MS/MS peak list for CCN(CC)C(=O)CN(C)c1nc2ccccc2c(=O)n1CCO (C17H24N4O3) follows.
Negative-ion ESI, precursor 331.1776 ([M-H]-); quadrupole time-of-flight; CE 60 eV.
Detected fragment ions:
strong (>30%): 161.036 160.028 116.039 [C7H4N2-]
medium (5-30%): 216.078 [C11H10N3O2-] 187.052 [C10H7N2O2-] 174.044 145.041 [C8H5N2O-] 115.030 [C7H3N2-]
weak (<5%): 188.060 [C10H8N2O2-] 173.073 [C10H9N2O-] 144.046 [C9H6NO-] 132.033
